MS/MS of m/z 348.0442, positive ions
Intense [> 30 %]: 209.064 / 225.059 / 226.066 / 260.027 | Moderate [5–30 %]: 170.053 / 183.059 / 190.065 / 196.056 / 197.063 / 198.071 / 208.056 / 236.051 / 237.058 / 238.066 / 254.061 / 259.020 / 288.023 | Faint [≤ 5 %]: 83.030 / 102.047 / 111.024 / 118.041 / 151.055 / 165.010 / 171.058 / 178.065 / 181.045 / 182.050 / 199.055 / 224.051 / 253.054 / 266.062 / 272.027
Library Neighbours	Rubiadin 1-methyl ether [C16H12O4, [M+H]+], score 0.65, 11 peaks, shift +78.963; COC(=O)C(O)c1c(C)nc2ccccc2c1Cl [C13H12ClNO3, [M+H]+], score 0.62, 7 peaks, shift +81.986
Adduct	[M+H]+
Formula	C17H11ClFNO4
Precursor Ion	C17H12ClFNO4+
Fragments	288.023 C15H8ClFNO2+; 260.027 C14H8ClFNO+; 254.061 C15H9FNO2+; 238.066 C15H9FNO+; 236.051 C15H7FNO+; 226.066 C14H9FNO+; 209.064 C14H8FN+; 208.056 C14H7FN+
Name	2-{3-[2-chloro-2-(5-fluoro-1,3-benzoxazol-2-yl)ethenyl]phenoxy}acetic acid
Smiles	O=C(O)COc1cccc(C=C(Cl)c2nc3cc(F)ccc3o2)c1
Instrument	Bruker timsTOF Pro 2
Collision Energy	60 eV
Ccs	181.9
